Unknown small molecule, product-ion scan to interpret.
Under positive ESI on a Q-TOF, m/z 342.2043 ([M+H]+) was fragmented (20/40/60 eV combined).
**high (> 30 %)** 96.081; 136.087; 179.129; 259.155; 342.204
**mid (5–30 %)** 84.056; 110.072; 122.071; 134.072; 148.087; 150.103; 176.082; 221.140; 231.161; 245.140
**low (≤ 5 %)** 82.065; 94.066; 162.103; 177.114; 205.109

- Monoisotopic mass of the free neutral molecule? 341.1964
- Precursor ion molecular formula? C17H24N7O+
- The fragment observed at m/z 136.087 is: C7H10N3+
- Loss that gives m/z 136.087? C10H14N4O
- Give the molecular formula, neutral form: C17H23N7O
- Translate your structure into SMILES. C1CCCC(c2n[nH]c(C)n2)N1Cc1cc(-c2cnn(C)c2C)no1
